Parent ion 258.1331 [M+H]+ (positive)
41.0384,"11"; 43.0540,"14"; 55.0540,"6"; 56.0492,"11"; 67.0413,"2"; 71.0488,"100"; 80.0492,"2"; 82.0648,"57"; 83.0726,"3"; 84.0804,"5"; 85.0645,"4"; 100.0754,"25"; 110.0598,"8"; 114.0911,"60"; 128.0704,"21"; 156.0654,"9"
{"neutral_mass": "257.1263", "formula": "C12H19NO5", "rdbe": "4", "groups": "carboxylic acid; amide; methoxy; pyrrolidine", "smiles": "COCC1(C(=O)O)CCCN1C(=O)C1CCCO1", "instrument": "Orbitrap ID-X", "collision_energy": "NCE 60"}
